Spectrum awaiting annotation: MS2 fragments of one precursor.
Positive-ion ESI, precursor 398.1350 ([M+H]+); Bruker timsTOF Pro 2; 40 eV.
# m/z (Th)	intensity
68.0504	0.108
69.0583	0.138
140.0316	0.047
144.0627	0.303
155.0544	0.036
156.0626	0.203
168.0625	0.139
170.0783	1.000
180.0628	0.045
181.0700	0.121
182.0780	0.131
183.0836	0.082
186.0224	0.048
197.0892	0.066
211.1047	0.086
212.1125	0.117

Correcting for [M+H]+, the parent compound comes out at 398.1350 - 1.0073 = 397.1277 Da.
Taking C18H21F2N3O3S from the 142 candidates at 10 ppm (+1.4 ppm error, RDBE 9).
Peak-by-peak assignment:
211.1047 C11H13F2N2+, loss of C7H9NO3S
197.0892 C10H11F2N2+, loss of C8H11NO3S
182.0780 C10H10F2N+, loss of C8H12N2O3S
170.0783 C9H10F2N+, loss of C9H12N2O3S
168.0625 C9H8F2N+, loss of C9H14N2O3S
156.0626 C8H8F2N+, loss of C10H14N2O3S
144.0627 C7H8F2N+, loss of C11H14N2O3S
69.0583 C4H7N+, loss of C14H15F2N2O3S
68.0504 C4H6N+, loss of C14H16F2N2O3S
Fragment-to-structure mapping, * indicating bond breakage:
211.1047 *N1CCCN(c2ccc(F)c(F)c2)CC1
Hence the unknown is CCOc1ccc(S(=O)(=O)N2CCCN(c3ccc(F)c(F)c3)CC2)cn1, corresponding to C18H21F2N3O3S.
